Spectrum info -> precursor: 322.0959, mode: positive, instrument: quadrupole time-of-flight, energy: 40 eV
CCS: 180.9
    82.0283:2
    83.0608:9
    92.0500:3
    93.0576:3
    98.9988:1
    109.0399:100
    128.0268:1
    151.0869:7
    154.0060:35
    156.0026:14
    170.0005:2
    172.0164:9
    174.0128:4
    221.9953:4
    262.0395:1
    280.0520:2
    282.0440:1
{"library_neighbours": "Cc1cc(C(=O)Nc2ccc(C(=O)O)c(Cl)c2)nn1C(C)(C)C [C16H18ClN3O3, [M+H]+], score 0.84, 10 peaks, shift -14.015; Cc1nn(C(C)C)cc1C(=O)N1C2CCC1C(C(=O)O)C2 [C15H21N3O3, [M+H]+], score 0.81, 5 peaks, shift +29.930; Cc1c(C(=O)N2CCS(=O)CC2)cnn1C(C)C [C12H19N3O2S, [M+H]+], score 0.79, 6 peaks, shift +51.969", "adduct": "[M+H]+", "candidate_formulas": "C15H16ClN3O3 (+1.9 ppm), C11H22Cl2FNO4 (-7.4 ppm), C10H13F6N3O2 (-8.0 ppm), C12H16FNO8 (+8.2 ppm), C11H17F5NO2P (-9.6 ppm); 66 CHNOPSFCl formulas within 10 ppm", "formula": "C15H16ClN3O3", "groups": "carboxylic acid; amide; benzene ring; pyrazole; aryl chloride", "smiles": "Cc1c(C(=O)Nc2ccc(C(=O)O)c(Cl)c2)cnn1C(C)C"}
